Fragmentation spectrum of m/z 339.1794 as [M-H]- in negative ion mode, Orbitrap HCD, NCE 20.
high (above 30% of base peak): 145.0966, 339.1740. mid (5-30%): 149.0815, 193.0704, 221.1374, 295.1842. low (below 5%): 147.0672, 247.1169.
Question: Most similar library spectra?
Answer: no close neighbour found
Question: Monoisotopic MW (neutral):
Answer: 340.1859
Question: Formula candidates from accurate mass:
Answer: C15H20N10 (-1.7 ppm), C14H24N6O4 (+2.3 ppm), C16H30F2O3S (-5.0 ppm); 17 CHNOPSFCl formulas within 5 ppm
Question: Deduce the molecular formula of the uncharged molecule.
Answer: C14H24N6O4
Question: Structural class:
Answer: Carboxylic acids and derivatives / Amino acids, peptides, and analogues
Question: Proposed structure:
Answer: NCCCCC(NC(=O)C(Cc1cnc[nH]1)NC(=O)CN)C(=O)O
Question: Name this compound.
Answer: Glycylhistidyllysine
